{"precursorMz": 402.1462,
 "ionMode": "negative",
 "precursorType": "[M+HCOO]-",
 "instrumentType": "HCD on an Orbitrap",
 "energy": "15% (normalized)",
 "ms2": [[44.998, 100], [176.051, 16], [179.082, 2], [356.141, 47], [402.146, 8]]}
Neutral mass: 357.1489. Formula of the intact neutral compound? C19H20FN3O3. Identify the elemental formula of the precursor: C20H21FN3O5-. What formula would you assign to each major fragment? 356.141 C19H19FN3O3-. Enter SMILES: COc1ccccc1CNC(=O)NC1CC(=O)N(c2cccc(F)c2)C1.
